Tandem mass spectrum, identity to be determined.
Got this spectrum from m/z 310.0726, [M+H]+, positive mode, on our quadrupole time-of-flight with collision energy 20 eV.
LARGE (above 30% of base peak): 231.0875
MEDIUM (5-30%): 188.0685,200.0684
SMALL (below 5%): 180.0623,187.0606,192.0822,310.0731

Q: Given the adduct [M+H]+, what is the neutral mass? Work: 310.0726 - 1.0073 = 309.0653 Da.
10 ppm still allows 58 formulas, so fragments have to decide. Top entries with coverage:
C14H12FNO6 +1.5 ppm, 100%
C12H14F3NO3S +2.2 ppm, 100%
C8H16N5O4PS -2.4 ppm, 100%
C10H11N7O3S +3.0 ppm, 100%
C10H11F4N5S -5.8 ppm, 100%
Although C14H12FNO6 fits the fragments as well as C12H14F3NO3S does, the formula is C12H14F3NO3S (+2.2 ppm, RDBE 5).
Main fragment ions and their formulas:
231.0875 C11H12F3NO+, loss of CH3O2S
200.0684 C10H9F3N+, loss of C2H6O3S
192.0822 C11H11FNO+, loss of CH4F2O2S
188.0685 C9H9F3N+, loss of C3H6O3S
All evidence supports C12H14F3NO3S with the connectivity CS(=O)(=O)N1CCOC(c2ccccc2C(F)(F)F)C1.
